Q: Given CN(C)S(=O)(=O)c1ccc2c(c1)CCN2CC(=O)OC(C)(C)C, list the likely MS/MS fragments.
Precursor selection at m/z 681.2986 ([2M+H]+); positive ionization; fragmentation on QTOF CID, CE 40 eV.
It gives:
strong (>30%): 296.0946
medium (5-30%): 232.1341 240.0333 248.1275 341.1529
weak (<5%): 192.0642 192.0682
